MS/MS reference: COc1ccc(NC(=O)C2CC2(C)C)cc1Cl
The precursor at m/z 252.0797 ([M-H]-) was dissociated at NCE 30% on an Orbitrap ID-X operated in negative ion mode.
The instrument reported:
Minor, 0-5% | 156.0217 [C7H7ClNO-]
Intermediate, 5-30% | 167.9854 [C7H3ClNO2-], 252.0796 [C13H15ClNO2-]
Dominant, 30-100% | 140.9983, 237.0562 [C12H12ClNO2-]
